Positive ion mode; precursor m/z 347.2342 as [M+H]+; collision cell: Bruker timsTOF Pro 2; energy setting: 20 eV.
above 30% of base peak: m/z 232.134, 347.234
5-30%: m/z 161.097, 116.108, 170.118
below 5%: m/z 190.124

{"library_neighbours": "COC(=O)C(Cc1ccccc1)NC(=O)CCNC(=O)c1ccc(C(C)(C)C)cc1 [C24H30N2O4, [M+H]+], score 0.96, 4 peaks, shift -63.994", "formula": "C20H30N2O3", "fragments": "232.134 C14H18NO2+, 161.097 C11H13O+, 116.108 C6H14NO+", "smiles": "c1cc(C(=O)NCCC(=O)N2CC(C)OC(C)C2)ccc1C(C)(C)C"}
